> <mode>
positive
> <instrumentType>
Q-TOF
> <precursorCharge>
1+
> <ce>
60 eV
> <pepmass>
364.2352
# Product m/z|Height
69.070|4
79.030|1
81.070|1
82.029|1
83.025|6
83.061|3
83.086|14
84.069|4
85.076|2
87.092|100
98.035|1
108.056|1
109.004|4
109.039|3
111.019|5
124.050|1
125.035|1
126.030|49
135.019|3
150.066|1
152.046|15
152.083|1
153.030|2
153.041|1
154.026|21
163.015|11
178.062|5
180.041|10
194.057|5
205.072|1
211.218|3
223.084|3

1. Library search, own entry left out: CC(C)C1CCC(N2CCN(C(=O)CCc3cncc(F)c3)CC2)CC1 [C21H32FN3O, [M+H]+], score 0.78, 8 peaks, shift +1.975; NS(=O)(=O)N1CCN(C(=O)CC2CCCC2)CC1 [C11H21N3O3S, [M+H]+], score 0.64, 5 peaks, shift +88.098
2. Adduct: [M+H]+
3. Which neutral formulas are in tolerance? C18H29N5O3 (+2.4 ppm), C15H33N5O3S (-6.8 ppm), C16H28F3N5O (+9.2 ppm), C15H31ClFN7 (-9.4 ppm); 20 CHNOPSFCl formulas within 10 ppm
4. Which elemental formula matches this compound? C18H29N5O3
5. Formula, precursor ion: C18H30N5O3+
6. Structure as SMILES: CC(C)C1CCC(N2CCN(C(=O)c3[nH]c(=O)[nH]c(=O)c3N)CC2)CC1
